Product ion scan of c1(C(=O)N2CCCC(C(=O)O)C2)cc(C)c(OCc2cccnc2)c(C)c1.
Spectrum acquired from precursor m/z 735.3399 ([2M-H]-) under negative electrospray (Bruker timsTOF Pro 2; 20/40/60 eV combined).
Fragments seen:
m/z (Th)  Height
176.072   6.3
190.088   3.9
230.119   5.5
323.177   3.1
367.166   100.0
Collision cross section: 264.1
